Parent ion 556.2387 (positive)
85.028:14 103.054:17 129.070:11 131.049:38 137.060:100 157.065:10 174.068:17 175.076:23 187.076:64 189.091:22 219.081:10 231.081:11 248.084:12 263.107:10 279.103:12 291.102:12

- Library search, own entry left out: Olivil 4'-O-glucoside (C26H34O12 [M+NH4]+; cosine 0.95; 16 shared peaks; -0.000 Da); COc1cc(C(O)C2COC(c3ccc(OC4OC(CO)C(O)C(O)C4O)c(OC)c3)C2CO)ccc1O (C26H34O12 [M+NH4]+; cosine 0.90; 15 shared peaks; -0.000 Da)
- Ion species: [M+NH4]+
- Monoisotopic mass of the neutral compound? 538.2050
- Candidate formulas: C26H34O12 (-0.3 ppm), C22H35N8O2PS2 (-2.5 ppm), C24H39FO8S2 (-4.0 ppm); 233 CHNOPSFCl formulas within 5 ppm
- Identify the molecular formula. C26H34O12
- Give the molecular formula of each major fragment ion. 189.091 C12H13O2+, 187.076 C12H11O2+, 175.076 C11H11O2+, 137.060 C8H9O2+, 131.049 C9H7O+
- Seeing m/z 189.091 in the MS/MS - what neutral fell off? C14H25NO10
- NPClassifier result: Shikimates and Phenylpropanoids; Lignans; Furanoid lignans
- Top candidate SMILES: COc1cc(CC2(O)COC(c3ccc(OC4OC(CO)C(O)C(O)C4O)c(OC)c3)C2CO)ccc1O
- Exam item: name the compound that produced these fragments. Olivil 4'-O-beta-D-glucopyranoside
- Which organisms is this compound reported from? Eucommia ulmoides, Cerbera manghas
- Instrument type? Orbitrap ID-X
- Energy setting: 60% (normalized)
